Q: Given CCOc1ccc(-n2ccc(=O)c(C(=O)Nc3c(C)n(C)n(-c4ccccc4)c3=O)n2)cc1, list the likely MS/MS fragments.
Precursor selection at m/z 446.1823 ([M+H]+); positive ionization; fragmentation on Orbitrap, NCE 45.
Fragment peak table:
132.044:4 133.052:5 160.039:19 160.075:4 161.084:10 178.050:5 187.050:22 188.071:4 189.078:10 215.082:8 233.092:16 261.087:100
